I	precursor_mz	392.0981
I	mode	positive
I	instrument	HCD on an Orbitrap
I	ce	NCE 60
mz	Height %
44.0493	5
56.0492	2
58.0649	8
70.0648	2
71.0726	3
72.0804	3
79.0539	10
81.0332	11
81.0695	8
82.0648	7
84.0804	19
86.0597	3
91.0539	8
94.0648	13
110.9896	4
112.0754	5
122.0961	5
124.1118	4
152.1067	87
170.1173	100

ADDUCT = [M]+
PRECURSOR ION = C19H22NO4S2+
FRAGMENTS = 170.1173 C9H16NO2+; 152.1067 C9H14NO+; 94.0648 C6H8N+; 84.0804 C5H10N+; 81.0332 C5H5O+
DIAGNOSTIC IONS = 84.0804 = tetrahydropyridinium (piperidine type)
FORMULA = C19H22NO4S2+
CLASS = Morpholines
GROUPS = ester; alcohol; quaternary ammonium; piperidine; morpholine; pyrrolidine; thiophene
SMILES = C[N+]1(C)C2CC(OC(=O)C(O)(c3cccs3)c3cccs3)CC1C1OC12
NAME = Tiotropium
